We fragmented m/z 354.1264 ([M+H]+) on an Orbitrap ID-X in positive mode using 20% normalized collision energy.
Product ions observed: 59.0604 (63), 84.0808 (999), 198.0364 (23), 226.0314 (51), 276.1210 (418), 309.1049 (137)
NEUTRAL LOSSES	CH3NO (formamide (or NH3 + CO)) to 309.1049
FORMULA	C16H17F2N3O4
GROUPS	amide; lactam; benzene ring
SMILES	NC(=O)C1(NC(=O)CN2C(=O)C(F)(F)Oc3ccccc32)CCCC1
